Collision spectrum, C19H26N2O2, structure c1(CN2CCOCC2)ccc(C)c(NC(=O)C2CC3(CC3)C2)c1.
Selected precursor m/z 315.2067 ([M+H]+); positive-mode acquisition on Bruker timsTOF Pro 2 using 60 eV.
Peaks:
{"mass_to_charge": [77.0393,79.0547,81.0707,91.0550,105.0716,120.0815,128.0648,130.0666,143.0739,144.0814,156.0801,170.0979],
 "i": [0.56,0.94,0.84,0.47,0.31,1.00,0.34,0.82,0.43,0.41,0.59,0.47]}
